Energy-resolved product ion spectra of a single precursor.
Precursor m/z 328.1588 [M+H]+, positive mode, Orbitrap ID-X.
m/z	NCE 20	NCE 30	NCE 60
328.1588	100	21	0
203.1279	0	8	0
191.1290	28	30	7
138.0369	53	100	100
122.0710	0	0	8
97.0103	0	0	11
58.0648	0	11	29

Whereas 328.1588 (C17H22N5S+) is the most intense fragment under gentle conditions, 138.0369 (C7H8NS+) prevails under harsh ones.
{"formula": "C17H21N5S", "smiles": "c1cnc(N2CC3CN(Cc4nc5c(s4)CCC5)CC3C2)nc1"}
